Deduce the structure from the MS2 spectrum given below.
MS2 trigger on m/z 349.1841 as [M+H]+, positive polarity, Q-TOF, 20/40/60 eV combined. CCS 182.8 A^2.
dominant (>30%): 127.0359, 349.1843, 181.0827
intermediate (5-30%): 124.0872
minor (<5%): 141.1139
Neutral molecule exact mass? 348.1762. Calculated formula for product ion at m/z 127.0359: C7H5F2+. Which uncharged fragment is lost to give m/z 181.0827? C7H12N4O. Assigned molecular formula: C18H22F2N4O. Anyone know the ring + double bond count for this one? 9. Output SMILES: Cn1ncnc1CCCNC(=O)C1(c2ccc(F)cc2F)CCCC1.
